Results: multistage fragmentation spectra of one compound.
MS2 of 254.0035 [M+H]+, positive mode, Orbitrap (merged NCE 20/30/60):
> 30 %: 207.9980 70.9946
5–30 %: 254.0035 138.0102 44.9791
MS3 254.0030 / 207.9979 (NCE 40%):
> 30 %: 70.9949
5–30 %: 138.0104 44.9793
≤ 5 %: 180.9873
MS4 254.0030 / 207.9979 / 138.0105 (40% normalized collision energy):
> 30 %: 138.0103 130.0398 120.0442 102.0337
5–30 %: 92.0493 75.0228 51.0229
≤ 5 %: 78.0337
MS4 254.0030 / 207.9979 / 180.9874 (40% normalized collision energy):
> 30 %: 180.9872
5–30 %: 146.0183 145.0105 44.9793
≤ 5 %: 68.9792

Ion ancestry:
C11H9ClNO2S+, minus CH2O2 gives C10H7ClNS+, minus CHN gives C9H6ClS+
- Formula: C11H8ClNO2S
- Compound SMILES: C(C(=O)O)c1csc(-c2ccccc2Cl)n1
